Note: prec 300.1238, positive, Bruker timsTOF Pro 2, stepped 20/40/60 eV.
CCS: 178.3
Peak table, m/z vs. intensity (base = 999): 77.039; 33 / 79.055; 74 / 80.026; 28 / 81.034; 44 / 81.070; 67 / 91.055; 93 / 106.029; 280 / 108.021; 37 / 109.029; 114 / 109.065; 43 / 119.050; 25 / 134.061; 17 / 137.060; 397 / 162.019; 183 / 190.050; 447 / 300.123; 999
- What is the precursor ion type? [M+H-NH3]+
- Which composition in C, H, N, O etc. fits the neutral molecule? C17H20N2O4
- Top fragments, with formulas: 190.050 C10H8NO3+; 162.019 C8H4NO3+; 137.060 C8H9O2+; 109.029 C6H5O2+; 106.029 C6H4NO+
- What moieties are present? amide, benzene ring, furan
- Connectivity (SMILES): CCCc1occc1C(=O)Nc1ccc(OCC)cc1C(N)=O
